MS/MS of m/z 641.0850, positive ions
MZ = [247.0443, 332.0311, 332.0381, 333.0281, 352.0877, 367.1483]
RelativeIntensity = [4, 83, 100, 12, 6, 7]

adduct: [2M+Na]+
formula: C14H12FNO4S
rdbe: 9
instrument: Bruker timsTOF Pro 2
collision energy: 40 eV
ccs: 234.4
